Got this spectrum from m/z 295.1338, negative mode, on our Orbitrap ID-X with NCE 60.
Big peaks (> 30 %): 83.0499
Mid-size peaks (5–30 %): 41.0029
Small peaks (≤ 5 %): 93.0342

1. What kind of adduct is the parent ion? [M-H]-
2. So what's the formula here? C19H20O3
3. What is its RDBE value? 10
4. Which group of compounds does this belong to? Diarylheptanoids / Linear diarylheptanoids
5. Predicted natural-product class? Shikimates and Phenylpropanoids; Diarylheptanoids
6. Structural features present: ketone; phenol; benzene ring
7. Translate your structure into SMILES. O=C(C=CCCc1ccc(O)cc1)CCc1ccc(O)cc1
8. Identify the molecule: Platyphyllenone
9. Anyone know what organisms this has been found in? Betula platyphylla, Alnus japonica, Betula papyrifera and 4 more
